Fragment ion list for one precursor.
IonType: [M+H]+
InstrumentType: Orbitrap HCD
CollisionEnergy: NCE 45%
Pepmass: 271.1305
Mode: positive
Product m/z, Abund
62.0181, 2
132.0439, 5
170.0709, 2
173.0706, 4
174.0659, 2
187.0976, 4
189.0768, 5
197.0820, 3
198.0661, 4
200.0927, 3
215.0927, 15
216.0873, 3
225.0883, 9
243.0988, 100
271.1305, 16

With [M+H]+ as the ion type, we get M = 271.1305 - 1.0073 = 270.1232.
Mass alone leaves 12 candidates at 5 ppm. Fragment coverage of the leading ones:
C13H14N6O +1.2 ppm, 99%
C10H23FN2OS2 -1.3 ppm, 87%
C9H19FN2O6 +1.9 ppm, 82%
For C13H14N6O, m/z 187.0976 corresponds to C10H11N4+; C10H23FN2OS2 offers no such fragment.
Selected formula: C13H14N6O (error +1.2 ppm, RDBE 10).
The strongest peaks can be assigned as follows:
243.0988 C11H11N6O+, loss of ethylene (C2H4)
225.0883 C11H9N6+, loss of C2H6O
200.0927 C10H10N5+, loss of C3H5NO
189.0768 C9H9N4O+, loss of C4H6N2
187.0976 C10H11N4+, loss of C3H4N2O
173.0706 C10H9N2O+, loss of C3H6N4
What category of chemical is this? Pyridines and derivatives / Pyrazolylpyridines
The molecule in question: voxtalisib (C13H14N6O), SMILES CCn1c(=O)c(-c2ccn[nH]2)cc2c(C)nc(N)nc21.
